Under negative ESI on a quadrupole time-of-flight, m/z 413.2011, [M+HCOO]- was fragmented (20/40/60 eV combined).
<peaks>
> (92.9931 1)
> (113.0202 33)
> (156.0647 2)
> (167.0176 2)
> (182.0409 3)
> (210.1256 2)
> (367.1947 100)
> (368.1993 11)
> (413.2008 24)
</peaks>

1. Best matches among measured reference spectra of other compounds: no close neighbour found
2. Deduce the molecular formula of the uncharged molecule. C18H26F2N4O2
3. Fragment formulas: 367.1947 C18H25F2N4O2-; 113.0202 C6H3F2-
4. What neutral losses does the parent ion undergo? CH2O2 (formic acid from the adduct) to 367.1947
5. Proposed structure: CC(NC(=O)NC1CCN(CC(=O)N(C)C)CC1)c1ccc(F)c(F)c1
